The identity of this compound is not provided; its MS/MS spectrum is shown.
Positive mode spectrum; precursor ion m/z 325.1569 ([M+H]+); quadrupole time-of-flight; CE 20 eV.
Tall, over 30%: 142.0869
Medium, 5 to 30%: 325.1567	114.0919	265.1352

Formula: C16H21FN2O4
Groups: ester; amide; methoxy; tertiary amine; benzene ring; pyrrolidine; aryl fluoride
Smiles: N1(CCC(=O)Nc2ccc(OC)c(F)c2)CCCC1C(=O)OC
